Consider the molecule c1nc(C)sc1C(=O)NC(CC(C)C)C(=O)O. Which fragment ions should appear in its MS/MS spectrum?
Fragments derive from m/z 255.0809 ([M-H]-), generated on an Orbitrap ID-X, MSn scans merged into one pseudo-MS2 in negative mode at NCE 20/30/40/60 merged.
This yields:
s 30-100%: 56.9803 | m 5-30%: 41.9984 / 82.0662 / 83.9914 / 98.0067 / 112.9943 / 170.0644 / 255.0809 | w 0-5%: 66.0348 / 84.9992 / 113.0609 / 156.0665
